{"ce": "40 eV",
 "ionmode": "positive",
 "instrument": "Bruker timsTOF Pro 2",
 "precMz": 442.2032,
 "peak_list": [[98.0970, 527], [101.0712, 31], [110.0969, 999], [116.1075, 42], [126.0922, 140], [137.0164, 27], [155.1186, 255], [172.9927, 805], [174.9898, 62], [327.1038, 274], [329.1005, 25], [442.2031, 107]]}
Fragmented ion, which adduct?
[M+H]+
What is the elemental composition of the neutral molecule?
C22H33Cl2N3O2
Write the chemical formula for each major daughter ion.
327.1038 C16H21Cl2N2O+, 172.9927 C8H7Cl2+, 155.1186 C8H15N2O+, 110.0969 C7H12N+, 98.0970 C6H12N+
How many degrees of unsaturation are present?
7
Putative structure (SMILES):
CC(NC(=O)C(C)N1CCC(OCCN2CCCC2)CC1)c1ccc(Cl)cc1Cl
Structure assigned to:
N-[1-(2,4-dichlorophenyl)ethyl]-2-{4-[2-(pyrrolidin-1-yl)ethoxy]piperidin-1-yl}propanamide
